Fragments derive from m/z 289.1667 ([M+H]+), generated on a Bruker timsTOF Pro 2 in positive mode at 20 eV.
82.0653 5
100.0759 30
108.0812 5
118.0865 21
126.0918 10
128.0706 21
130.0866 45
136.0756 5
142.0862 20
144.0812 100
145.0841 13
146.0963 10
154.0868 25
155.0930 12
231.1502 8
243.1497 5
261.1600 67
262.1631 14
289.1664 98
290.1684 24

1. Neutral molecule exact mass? 288.1586
2. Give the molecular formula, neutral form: C15H20N4O2
3. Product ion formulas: 130.0866 C6H12NO2+, 128.0706 C6H10NO2+, 118.0865 C5H12NO2+, 100.0759 C5H10NO+, 82.0653 C5H8N+
4. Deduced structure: C1(CO)CC(O)CN1Cc1cn(-c2ccccc2C)nn1
